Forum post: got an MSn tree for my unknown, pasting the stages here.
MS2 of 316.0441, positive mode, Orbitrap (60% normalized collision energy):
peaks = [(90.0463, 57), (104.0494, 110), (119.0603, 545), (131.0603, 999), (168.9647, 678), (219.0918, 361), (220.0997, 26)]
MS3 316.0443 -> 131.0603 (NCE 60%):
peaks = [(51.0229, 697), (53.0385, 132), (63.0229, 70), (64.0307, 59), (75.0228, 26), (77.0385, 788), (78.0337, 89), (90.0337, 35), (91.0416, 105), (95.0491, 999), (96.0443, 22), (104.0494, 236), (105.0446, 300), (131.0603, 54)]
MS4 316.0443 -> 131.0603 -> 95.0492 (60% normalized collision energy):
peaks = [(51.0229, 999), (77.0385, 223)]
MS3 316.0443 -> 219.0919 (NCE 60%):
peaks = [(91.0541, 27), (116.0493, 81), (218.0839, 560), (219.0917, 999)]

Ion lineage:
C15H15BrN3+ -(C7H8BrN)-> C8H7N2+
C15H15BrN3+ -(BrH4N)-> C15H11N2+
ADDUCT: [M+H]+
FORMULA: C15H14BrN3
SMILES: c1cc(CNCc2nc3ccccc3[nH]2)ccc1Br
